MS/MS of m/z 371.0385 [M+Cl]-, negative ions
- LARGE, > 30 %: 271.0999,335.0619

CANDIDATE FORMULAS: C14H13FN4O3S (-0.4 ppm), C9H20Cl2FN4O2P (+1.8 ppm), C18H18Cl2O2 (+2.1 ppm), C9H13F5N4O2S (+3.5 ppm), C13H17FO7S (+3.6 ppm); 56 CHNOPSFCl formulas within 5 ppm
FORMULA: C14H13FN4O3S
PRECURSOR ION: C14H13ClFN4O3S-
SMILES: n1cc(F)cc(C(=O)Nc2ccc3c(c2)N(C)S(=O)(=O)N3C)c1
INSTRUMENT: Orbitrap ID-X
COLLISION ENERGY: NCE 20
